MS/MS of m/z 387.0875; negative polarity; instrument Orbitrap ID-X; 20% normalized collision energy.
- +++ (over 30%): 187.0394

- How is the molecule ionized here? [M-H]-
- What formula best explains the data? C23H16O6
- Formula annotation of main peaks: 187.0394 C11H7O3-
- What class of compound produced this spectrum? Naphthalenecarboxylic acids and derivatives
- Write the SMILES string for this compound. O=C(O)c1cc2ccccc2c(Cc2c(O)c(C(=O)O)cc3ccccc23)c1O
- Identity: Pamoic acid
